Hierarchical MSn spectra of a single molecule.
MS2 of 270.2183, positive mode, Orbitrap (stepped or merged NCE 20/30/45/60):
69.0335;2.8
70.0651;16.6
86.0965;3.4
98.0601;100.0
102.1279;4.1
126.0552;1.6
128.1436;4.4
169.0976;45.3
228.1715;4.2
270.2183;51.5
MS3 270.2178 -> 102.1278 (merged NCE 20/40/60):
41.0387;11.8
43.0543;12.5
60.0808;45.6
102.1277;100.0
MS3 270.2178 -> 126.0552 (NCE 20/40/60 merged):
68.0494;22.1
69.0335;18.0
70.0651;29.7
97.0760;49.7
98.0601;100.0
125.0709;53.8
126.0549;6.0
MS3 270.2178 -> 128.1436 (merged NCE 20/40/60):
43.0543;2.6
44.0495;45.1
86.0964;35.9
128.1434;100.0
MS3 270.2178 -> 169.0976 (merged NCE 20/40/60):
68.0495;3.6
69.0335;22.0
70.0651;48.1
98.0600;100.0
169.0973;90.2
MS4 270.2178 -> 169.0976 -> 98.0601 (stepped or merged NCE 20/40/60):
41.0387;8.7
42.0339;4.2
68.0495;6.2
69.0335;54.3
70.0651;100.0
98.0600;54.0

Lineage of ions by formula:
C14H28N3O2+ -(C8H12N2O2)-> C6H16N+
C14H28N3O2+ -(C8H20N2)-> C6H8NO2+
C14H28N3O2+ -(C6H10N2O2)-> C8H18N+
C14H28N3O2+ -(C6H15N)-> C8H13N2O2+ -(C3H5NO)-> C5H8NO+
1. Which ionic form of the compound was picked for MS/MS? [M+H]+
2. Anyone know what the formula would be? C14H27N3O2
3. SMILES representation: C(C(=O)NCCN(C(C)C)C(C)C)N1CCCC1=O
4. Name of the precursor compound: pramiracetam
